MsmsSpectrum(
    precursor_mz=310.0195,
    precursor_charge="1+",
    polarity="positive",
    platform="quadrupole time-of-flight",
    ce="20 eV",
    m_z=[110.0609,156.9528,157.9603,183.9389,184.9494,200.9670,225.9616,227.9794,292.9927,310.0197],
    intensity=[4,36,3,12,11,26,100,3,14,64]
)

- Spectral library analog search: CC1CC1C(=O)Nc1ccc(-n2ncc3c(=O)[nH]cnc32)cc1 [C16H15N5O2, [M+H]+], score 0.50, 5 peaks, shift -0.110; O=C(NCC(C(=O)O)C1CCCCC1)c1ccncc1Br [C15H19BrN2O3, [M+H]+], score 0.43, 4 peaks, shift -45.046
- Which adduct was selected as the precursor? [M+H]+
- Neutral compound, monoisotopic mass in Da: 309.0113
- Proposed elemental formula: C12H12BrN3O2
- Precursor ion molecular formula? C12H13BrN3O2+
- Annotate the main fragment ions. 292.9927 C12H10BrN2O2+; 225.9616 C7H5BrN3O+; 157.9603 C5H5BrN+; 156.9528 C5H4BrN+
- From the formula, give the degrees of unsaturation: 8
- Propose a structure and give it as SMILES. Brc1cncc(-c2nc(C3CCOCC3)no2)c1
